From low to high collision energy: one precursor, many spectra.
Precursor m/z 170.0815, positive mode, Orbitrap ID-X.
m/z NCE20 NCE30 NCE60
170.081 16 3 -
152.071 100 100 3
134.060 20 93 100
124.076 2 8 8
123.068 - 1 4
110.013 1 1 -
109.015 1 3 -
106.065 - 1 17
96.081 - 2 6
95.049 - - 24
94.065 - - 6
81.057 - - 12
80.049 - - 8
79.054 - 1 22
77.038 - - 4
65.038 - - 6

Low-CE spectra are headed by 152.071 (C8H10NO2+); high-CE spectra are headed by 134.060 (C8H8NO+).
adduct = [M+H]+
fragments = 152.071 C8H10NO2+, 134.060 C8H8NO+, 106.065 C7H8N+, 81.057 C5H7N+
formula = C8H11NO3
np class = Alkaloids > Nicotinic acid alkaloids > Pyridine alkaloids
name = pyridoxine
smiles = Cc1ncc(CO)c(CO)c1O
